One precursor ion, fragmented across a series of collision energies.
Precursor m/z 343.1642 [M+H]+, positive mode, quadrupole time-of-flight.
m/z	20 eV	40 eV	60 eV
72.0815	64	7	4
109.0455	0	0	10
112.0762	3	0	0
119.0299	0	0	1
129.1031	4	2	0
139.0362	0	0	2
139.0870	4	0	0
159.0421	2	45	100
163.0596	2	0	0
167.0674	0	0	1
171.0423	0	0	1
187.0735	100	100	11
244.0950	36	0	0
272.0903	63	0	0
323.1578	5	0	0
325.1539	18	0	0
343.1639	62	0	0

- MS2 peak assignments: 325.1539 C17H20F3N2O+, 272.0903 C13H13F3NO2+, 244.0950 C12H13F3NO+, 187.0735 C10H10F3+, 72.0815 C4H10N+
- Best-fit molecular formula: C17H21F3N2O2
- Structure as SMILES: c1ccc(C(C)(C)C(=O)NCC(=O)N2CCCC2)cc1C(F)(F)F
- What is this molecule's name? 2-methyl-N-[2-oxo-2-(pyrrolidin-1-yl)ethyl]-2-[3-(trifluoromethyl)phenyl]propanamide
